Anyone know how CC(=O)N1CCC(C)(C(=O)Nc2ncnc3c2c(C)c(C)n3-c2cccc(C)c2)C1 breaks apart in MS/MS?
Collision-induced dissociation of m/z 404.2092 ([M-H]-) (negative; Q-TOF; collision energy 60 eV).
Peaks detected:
above 30% of base peak: m/z 251.1306
5-30%: m/z 134.0721	144.0575	187.0611	209.1076	236.1078
below 5%: m/z 112.0748	159.0695	252.1159	263.0963	362.1987
Collision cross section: 212.8
